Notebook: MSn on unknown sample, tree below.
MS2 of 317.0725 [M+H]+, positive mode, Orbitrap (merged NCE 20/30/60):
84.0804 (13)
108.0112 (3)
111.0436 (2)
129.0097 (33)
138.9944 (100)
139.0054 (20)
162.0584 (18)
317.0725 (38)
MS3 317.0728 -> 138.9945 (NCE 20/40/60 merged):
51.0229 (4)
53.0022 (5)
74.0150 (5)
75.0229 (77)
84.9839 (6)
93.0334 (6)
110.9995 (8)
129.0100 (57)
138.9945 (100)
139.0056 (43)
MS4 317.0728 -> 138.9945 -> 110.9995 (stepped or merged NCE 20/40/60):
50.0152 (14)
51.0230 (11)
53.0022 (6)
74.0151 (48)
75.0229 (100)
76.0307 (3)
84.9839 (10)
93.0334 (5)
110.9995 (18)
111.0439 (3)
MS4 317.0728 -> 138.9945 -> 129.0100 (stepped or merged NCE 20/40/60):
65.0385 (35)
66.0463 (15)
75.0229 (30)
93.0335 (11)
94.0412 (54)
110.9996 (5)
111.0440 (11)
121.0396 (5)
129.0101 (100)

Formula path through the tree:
C13H18ClN2O3S+ -(C6H14N2O2S)-> C7H4ClO+ -(CO)-> C6H4Cl+
{"formula": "C13H17ClN2O3S", "smiles": "c1cc(Cl)cc(C(=O)NC2CCCN(S(C)(=O)=O)C2)c1"}
